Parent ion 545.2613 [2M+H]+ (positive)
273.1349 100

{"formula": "C14H16N4O2", "instrument": "Bruker timsTOF Pro 2", "collision_energy": "20 eV", "ccs": "223.0"}
